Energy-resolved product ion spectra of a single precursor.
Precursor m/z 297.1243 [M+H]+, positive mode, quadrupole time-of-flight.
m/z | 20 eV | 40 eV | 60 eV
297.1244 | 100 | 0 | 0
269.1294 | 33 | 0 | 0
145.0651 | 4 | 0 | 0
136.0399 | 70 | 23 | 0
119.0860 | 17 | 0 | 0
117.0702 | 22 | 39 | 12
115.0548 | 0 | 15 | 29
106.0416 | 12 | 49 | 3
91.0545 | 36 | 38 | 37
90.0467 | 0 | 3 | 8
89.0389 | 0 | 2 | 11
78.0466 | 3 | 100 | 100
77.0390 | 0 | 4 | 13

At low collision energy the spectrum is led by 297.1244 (C17H17N2O3+); at high energy, 78.0466 (C6H6+) takes over.
Fragments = 269.1294 C16H17N2O2+, 136.0399 C7H6NO2+, 119.0860 C9H11+, 117.0702 C9H9+, 115.0548 C9H7+, 106.0416 C7H6O+, 91.0545 C7H7+, 89.0389 C7H5+
Formula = C17H16N2O3
Smiles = O=C(NCc1ccc([N+](=O)[O-])cc1)C1(c2ccccc2)CC1
